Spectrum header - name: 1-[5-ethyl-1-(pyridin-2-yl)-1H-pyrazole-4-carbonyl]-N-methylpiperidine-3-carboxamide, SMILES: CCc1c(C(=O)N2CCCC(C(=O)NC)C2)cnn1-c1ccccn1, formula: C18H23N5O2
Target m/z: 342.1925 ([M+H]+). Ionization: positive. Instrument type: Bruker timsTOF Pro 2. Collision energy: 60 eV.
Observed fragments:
Moderate (5-30%): 200.0824 [C11H10N3O+],172.0873 [C10H10N3+],157.0646,155.0609 [C10H7N2+],143.0735,131.0609. Major (above 30% of base peak): 145.0765,78.0345 [C5H4N+].
